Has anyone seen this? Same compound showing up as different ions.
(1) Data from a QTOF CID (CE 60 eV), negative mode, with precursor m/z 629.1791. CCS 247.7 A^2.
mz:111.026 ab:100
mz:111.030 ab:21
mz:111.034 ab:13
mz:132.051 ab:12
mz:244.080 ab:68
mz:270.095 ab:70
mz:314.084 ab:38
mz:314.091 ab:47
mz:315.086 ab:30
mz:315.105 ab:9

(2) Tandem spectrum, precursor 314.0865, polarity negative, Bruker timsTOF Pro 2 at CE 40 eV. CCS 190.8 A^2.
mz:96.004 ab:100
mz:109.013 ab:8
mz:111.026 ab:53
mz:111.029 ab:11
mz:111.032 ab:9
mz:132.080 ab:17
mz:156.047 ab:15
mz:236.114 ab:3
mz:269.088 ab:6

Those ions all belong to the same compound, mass 315.0932 from 629.1791 as [2M-H]-, 315.0938 from 314.0865 as [M-H]-.
Q: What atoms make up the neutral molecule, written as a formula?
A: C17H17NO3S
Q: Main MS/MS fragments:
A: from the [2M-H]- precursor, 270.095 C16H16NOS-, 244.080 C14H14NOS-, 111.026 C6H7S-
Q: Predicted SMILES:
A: s1c(C)cc(C(=O)Nc2ccc(C3CC3C(=O)O)cc2)c1C
